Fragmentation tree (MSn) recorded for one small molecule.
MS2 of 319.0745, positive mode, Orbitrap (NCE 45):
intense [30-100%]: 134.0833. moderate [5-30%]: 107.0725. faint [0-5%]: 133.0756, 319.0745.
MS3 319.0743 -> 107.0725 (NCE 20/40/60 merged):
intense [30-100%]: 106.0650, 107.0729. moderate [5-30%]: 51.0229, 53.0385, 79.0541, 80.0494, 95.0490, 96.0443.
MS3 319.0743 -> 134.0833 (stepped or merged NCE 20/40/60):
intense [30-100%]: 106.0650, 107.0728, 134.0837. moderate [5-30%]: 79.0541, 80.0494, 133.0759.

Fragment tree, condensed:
C15H15N2O4S+ -(C8H6NO4S)-> C7H9N+
C15H15N2O4S+ -(C7H5O4S)-> C8H10N2+
How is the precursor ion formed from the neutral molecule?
[M+H]+
Write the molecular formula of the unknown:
C15H14N2O4S
Structure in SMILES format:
O=S(=O)(Nc1cnc2c(c1)CCC2)c1cccc2c1OCO2
